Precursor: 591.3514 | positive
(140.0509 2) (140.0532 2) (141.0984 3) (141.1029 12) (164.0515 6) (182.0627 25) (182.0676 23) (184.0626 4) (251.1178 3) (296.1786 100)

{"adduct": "[2M+H]+", "formula": "C15H25N3OS", "fragments": "296.1786 C15H26N3OS+; 182.0627 C9H12NOS+; 141.1029 C7H13N2O+", "smiles": "s1c(C)nc(CC(C)C)c1C(=O)N1CCC(CNC)C1", "name": "methyl({1-[2-methyl-4-(2-methylpropyl)-1,3-thiazole-5-carbonyl]pyrrolidin-3-yl}methyl)amine", "instrument": "Bruker timsTOF Pro 2", "collision_energy": "20/40/60 eV combined", "ccs": "265.3"}
